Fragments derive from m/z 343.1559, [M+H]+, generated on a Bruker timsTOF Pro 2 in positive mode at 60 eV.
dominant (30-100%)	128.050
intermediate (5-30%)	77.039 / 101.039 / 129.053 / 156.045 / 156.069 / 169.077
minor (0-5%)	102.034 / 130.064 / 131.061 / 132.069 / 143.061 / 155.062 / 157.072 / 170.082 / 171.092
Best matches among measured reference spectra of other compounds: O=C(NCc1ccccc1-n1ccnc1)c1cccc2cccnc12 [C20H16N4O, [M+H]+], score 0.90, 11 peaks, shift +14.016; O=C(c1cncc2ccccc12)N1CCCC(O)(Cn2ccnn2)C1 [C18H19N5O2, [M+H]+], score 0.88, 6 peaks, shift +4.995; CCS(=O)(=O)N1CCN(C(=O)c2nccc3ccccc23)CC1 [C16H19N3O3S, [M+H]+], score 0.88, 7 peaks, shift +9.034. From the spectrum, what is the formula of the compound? C21H18N4O. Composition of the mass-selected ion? C21H19N4O+. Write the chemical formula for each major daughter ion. 169.077 C11H9N2+, 156.069 C10H8N2+, 128.050 C9H6N+. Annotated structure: O=C(NCc1nc2ccccc2n1C1CC1)c1cncc2ccccc12.
